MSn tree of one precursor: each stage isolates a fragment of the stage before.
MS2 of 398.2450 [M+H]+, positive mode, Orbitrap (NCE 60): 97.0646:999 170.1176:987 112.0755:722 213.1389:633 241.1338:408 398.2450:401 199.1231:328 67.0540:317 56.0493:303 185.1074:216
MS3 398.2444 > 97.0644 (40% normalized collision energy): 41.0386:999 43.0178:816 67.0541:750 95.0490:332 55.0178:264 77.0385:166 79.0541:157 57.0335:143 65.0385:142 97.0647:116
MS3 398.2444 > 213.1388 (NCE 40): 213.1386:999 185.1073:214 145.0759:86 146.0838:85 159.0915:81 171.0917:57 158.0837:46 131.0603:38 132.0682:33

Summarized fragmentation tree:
C23H32N3O3+ -(C17H23N3O2)-> C6H9O+
C23H32N3O3+ -(C9H15NO3)-> C14H17N2+
1. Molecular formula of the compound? C23H31N3O3
2. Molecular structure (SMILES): O=C(Cn1c(C2CCCCC2)nc2ccccc21)N1CCOC2(CCOCC2)C1
3. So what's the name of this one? 2-(2-cyclohexyl-1H-1,3-benzodiazol-1-yl)-1-{1,9-dioxa-4-azaspiro[5.5]undecan-4-yl}ethan-1-one
